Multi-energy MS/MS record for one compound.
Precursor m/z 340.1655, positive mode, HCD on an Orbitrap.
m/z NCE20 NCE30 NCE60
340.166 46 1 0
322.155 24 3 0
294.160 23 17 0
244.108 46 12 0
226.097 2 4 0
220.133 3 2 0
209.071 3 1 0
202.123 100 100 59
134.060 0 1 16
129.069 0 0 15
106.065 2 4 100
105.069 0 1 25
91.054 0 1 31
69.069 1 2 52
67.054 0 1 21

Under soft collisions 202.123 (C13H16NO+) leads; under hard collisions 106.065 (C7H8N+) leads.
- Adduct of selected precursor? [M+H]+
- Elemental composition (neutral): C19H21N3O3
- Assigned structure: N(Cc1cccc(NC(=O)C2CCCC2)c1)c1cccc(C(=O)O)n1
